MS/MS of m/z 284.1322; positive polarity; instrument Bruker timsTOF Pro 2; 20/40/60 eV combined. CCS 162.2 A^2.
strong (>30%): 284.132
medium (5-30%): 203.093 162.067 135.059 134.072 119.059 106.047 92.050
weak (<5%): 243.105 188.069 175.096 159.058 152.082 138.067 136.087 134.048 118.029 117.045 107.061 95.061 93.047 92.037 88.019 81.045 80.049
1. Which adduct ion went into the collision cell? [M+H]+
2. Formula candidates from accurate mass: C7H21N7OS2 (+0.1 ppm), C12H15F2N5O (+1.6 ppm), C13H24Cl2FN (-7.3 ppm), C7H18FN7O2S (+8.0 ppm); 18 CHNOPSFCl formulas within 10 ppm
3. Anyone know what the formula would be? C12H15F2N5O
4. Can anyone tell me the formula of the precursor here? C12H16F2N5O+
5. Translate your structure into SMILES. Cc1nn(C)c(-n2ccnc2C)c1C(=O)NCC(F)F
6. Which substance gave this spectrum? N-(2,2-difluoroethyl)-1,3-dimethyl-5-(2-methyl-1H-imidazol-1-yl)-1H-pyrazole-4-carboxamide
